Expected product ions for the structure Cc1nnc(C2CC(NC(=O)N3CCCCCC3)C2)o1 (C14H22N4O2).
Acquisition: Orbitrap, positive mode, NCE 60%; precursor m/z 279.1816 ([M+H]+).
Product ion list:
dominant, above 30% of base peak: [55.0540 [C4H7+]]
intermediate, 5-30%: [83.0851 [C6H11+],98.0960 [C6H12N+],100.1117 [C6H14N+],112.0389,126.0909 [C7H12NO+],137.0706 [C7H9N2O+],140.0339]
